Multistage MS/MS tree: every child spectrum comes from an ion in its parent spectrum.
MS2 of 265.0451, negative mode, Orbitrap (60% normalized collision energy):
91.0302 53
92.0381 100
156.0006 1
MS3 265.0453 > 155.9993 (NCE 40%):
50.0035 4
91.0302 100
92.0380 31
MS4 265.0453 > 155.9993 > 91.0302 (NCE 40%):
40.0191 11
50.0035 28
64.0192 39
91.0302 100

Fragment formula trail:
C12H10FN2O2S- -(C7H6F)-> C5H4N2O2S- -(HO2S)-> C5H3N2-
Adduct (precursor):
[M-H]-
Molecular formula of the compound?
C12H11FN2O2S
State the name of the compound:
1-(4-fluorophenyl)-N-(pyridin-3-yl)methanesulfonamide
Proposed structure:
O=S(=O)(Cc1ccc(F)cc1)Nc1cccnc1
